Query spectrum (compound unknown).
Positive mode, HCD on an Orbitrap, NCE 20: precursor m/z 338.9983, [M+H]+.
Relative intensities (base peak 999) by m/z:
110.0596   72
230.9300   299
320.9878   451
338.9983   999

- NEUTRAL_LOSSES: H2O (water) to 320.9878
- Which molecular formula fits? C13H11IN2O
- Predicted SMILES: Cc1cccnc1NC(=O)c1ccccc1I
